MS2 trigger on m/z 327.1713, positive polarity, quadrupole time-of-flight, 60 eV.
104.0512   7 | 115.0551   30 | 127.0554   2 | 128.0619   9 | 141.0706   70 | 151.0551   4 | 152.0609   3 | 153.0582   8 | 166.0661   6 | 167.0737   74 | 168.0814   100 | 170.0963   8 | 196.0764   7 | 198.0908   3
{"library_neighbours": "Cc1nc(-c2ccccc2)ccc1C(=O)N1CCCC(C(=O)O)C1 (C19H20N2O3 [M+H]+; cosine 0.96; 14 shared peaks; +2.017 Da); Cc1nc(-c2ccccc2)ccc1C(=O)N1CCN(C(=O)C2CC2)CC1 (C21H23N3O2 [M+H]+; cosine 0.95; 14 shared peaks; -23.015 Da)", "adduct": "[M+H]+", "formula": "C19H22N2O3", "fragments": "196.0764 C13H10NO+, 170.0963 C12H12N+, 168.0814 C12H10N+, 167.0737 C12H9N+, 166.0661 C12H8N+, 153.0582 C11H7N+, 151.0551 C12H7+, 104.0512 C7H6N+", "name": "[(2S,4S)-4-methoxy-1-(2-methyl-6-phenylpyridine-3-carbonyl)pyrrolidin-2-yl]methanol", "smiles": "COC1CC(CO)N(C(=O)c2ccc(-c3ccccc3)nc2C)C1"}
